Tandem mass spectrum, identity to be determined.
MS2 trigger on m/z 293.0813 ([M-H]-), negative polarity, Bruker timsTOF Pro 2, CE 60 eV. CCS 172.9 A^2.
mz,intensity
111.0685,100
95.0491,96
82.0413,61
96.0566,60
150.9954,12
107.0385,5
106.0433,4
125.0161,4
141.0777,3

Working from [M-H]-: M = 293.0813 + 1.0073 = 294.0886 Da.
Formula: C13H15ClN4O2, +0.8 ppm, RDBE 8 (one of 48 candidates at 10 ppm).
Annotated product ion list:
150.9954 C8H4ClO-, loss of C5H10N4O
125.0161 C7H6Cl-, loss of C6H8N4O2
111.0685 C4H7N4-, loss of C9H7ClO2
96.0566 C4H6N3-, loss of C9H8ClNO2
82.0413 C3H4N3-, loss of C10H10ClNO2
The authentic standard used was 2-(4-chlorophenyl)-N-[(1S)-2-hydroxy-1-(5-methyl-1H-1,2,4-triazol-3-yl)ethyl]acetamide, C13H15ClN4O2, SMILES Cc1nc(C(CO)NC(=O)Cc2ccc(Cl)cc2)n[nH]1.
